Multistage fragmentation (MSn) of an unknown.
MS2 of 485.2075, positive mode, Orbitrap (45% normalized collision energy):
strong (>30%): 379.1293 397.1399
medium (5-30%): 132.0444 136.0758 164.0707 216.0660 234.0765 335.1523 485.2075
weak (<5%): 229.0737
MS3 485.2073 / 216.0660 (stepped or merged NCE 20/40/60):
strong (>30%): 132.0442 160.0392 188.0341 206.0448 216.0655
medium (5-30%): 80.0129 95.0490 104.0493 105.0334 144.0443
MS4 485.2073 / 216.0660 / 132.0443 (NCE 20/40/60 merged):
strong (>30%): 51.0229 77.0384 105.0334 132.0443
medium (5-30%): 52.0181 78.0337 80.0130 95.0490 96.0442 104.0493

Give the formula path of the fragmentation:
C29H29N2O5+, minus C17H19NO2 gives C12H10NO3+, minus C4H4O2 gives C8H6NO+
- Precursor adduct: [M+H]+
- Give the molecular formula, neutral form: C29H28N2O5
- In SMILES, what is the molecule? CCOc1ccc2c(c1)c(=O)c(C(=O)c1ccc(CC)cc1)cn2CC(=O)Nc1ccccc1OC
